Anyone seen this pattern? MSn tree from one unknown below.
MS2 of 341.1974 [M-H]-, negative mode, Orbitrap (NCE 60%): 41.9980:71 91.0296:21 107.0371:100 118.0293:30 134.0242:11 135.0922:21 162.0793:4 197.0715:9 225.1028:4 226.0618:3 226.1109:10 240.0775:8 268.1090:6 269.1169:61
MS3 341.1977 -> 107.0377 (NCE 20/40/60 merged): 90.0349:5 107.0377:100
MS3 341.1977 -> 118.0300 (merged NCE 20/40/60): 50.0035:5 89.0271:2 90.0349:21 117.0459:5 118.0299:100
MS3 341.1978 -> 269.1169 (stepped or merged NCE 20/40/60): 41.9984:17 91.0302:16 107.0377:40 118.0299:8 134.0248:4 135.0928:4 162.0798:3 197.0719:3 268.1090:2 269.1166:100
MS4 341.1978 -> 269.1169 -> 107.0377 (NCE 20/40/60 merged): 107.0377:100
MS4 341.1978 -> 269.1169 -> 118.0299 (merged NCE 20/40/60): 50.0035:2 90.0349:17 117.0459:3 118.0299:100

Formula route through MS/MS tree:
C19H25N4O2- -(C13H20N3O)-> C6H5NO-
C19H25N4O2- -(C12H21N3O)-> C7H4NO-
C19H25N4O2- -(C4H10N)-> C15H15N3O2- -(C9H10N2O)-> C6H5NO-
C19H25N4O2- -(C4H10N)-> C15H15N3O2- -(C8H11N2O)-> C7H4NO-
Question: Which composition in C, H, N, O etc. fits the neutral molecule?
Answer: C19H26N4O2
Question: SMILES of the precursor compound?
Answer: CN(C)CCOc1ccc(NC(=O)c2n[nH]c3c2CCCCC3)cc1
